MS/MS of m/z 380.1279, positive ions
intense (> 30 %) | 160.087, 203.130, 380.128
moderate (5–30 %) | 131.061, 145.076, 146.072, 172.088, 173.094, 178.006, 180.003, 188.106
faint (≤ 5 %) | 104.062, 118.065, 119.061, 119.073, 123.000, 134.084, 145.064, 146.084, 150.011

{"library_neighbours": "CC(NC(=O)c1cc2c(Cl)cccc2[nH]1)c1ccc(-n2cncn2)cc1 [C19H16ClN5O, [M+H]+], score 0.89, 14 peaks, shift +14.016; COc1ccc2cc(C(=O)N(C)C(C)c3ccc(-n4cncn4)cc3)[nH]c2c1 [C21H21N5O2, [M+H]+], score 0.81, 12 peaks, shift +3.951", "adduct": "[M+H]+", "formula": "C20H18ClN5O", "fragments": "203.130 C11H15N4+, 178.006 C9H5ClNO+, 172.088 C10H10N3+, 160.087 C9H10N3+, 146.072 C8H8N3+, 145.076 C9H9N2+", "smiles": "CC(c1ccc(-n2cncn2)cc1)N(C)C(=O)c1cc2cc(Cl)ccc2[nH]1", "instrument": "Bruker timsTOF Pro 2", "collision_energy": "stepped 20/40/60 eV", "ccs": "205.7"}
